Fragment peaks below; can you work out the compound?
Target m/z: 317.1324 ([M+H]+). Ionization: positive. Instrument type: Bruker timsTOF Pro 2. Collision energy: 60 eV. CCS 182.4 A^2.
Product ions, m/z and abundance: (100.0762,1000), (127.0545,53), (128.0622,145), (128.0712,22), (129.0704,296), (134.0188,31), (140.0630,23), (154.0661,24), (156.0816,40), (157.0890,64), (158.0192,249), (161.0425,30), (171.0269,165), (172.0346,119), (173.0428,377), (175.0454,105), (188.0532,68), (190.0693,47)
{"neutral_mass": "316.1245", "precursor_ion": "C17H21N2O2S+", "fragments": "190.0693 C11H12NS+; 188.0532 C11H10NS+; 175.0454 C10H9NS+; 173.0428 C11H9S+; 172.0346 C11H8S+; 171.0269 C11H7S+; 158.0192 C10H6S+; 100.0762 C5H10NO+", "formula": "C17H20N2O2S", "rdbe": "9", "groups": "amide, benzene ring, thiophene", "smiles": "CNC(=O)CCCC(=O)Nc1cccc(-c2sccc2C)c1", "name": "N-methyl-N'-[3-(3-methylthiophen-2-yl)phenyl]pentanediamide"}
